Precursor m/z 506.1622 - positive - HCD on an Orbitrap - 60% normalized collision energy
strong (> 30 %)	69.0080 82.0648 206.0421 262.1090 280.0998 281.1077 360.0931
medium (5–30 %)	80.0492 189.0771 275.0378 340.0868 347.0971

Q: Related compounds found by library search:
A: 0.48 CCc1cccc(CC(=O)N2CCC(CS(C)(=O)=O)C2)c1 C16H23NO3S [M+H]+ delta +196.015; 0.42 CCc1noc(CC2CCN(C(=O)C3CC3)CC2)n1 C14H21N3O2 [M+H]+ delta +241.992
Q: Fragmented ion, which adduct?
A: [M+H]+
Q: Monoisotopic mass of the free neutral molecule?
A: 505.1544
Q: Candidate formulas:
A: C21H24FN7O5S (+1.1 ppm), C13H28F5N7O4S2 (-3.0 ppm), C14H29Cl2N9O7 (-3.5 ppm); 193 CHNOPSFCl formulas within 5 ppm
Q: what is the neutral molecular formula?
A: C21H24FN7O5S
Q: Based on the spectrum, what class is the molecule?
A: Benzenoids > Benzene and substituted derivatives > Benzenesulfonyl compounds
Q: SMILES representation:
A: CC(C)c1noc(C2CCN(c3ncnc(Nc4ccc(S(C)(=O)=O)cc4F)c3[N+](=O)[O-])CC2)n1
